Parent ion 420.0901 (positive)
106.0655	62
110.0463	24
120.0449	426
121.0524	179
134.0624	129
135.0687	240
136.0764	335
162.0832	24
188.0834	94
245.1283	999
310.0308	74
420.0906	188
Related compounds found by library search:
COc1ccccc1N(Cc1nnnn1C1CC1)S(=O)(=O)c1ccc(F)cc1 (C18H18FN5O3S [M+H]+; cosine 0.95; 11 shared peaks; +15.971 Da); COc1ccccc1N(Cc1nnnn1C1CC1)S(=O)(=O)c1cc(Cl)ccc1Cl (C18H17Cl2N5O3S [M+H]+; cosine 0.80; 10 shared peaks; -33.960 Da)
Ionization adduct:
[M+H]+
Which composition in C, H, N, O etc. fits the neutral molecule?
C18H18ClN5O3S
For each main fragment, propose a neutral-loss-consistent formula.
310.0308 C14H13ClNO3S+, 136.0764 C8H10NO+, 120.0449 C7H6NO+, 106.0655 C7H8N+
Tentative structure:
COc1ccccc1N(Cc1nnnn1C1CC1)S(=O)(=O)c1cccc(Cl)c1
Instrument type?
Bruker timsTOF Pro 2
Collision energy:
20/40/60 eV combined
CCS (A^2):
188.6
